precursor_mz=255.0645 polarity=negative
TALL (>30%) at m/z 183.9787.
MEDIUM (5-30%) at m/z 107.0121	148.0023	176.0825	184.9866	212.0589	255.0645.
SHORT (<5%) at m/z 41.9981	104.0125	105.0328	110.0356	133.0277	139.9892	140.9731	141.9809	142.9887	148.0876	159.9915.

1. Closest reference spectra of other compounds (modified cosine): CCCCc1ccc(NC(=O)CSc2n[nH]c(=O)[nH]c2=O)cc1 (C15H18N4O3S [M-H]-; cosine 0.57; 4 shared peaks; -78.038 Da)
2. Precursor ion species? [M-H]-
3. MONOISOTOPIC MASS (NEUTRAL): 256.0727
4. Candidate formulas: C5H14Cl2N8 (-0.3 ppm), C10H12F4O3 (-1.9 ppm), C11H8N6O2 (+3.5 ppm), C10H13ClN4O2 (-3.6 ppm); 16 CHNOPSFCl formulas within 5 ppm
5. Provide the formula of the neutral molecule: C10H13ClN4O2
6. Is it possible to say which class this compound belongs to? Imidazopyrimidines / Purines and purine derivatives
7. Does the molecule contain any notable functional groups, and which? imidazole, pyrimidine, aryl chloride
8. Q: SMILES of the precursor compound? CCCCCn1c(=O)[nH]c(=O)c2[nH]c(Cl)nc21
9. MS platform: Orbitrap ID-X
10. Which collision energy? NCE 45
